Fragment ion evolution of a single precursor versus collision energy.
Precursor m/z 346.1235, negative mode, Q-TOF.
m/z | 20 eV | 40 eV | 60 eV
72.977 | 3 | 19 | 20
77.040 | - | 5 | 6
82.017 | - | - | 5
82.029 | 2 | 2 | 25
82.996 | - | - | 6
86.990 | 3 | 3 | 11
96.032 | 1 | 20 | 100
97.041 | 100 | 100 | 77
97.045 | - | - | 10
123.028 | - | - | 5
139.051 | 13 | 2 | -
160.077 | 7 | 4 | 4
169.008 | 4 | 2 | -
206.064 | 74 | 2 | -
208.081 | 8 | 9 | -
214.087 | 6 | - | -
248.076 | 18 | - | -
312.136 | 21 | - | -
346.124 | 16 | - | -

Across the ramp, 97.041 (C4H5N2O-) is the base peak at the low end and 96.032 (C4H4N2O-) at the high end.
Ionization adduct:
[M-H]-
Q: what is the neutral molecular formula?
C17H21N3O3S
What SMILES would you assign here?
CCC(NC(=O)CSCC(=O)Nc1cc(C)on1)c1ccccc1
